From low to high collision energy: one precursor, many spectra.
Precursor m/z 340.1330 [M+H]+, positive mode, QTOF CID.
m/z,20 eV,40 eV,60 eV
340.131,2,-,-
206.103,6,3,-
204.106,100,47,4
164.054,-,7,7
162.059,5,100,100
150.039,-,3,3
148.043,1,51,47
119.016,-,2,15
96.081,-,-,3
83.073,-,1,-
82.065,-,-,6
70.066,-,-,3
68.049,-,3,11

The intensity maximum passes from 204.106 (C9H18NO2S+) at low energy to 162.059 (C6H12NO2S+) at high energy.
Q: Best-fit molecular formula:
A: C15H21N3O4S
Q: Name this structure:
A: 3-[butyl({[3-(furan-3-yl)-1,2,4-oxadiazol-5-yl]methyl})amino]-1lambda6-thiolane-1,1-dione
Q: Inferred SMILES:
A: CCCCN(Cc1nc(-c2ccoc2)no1)C1CCS(=O)(=O)C1
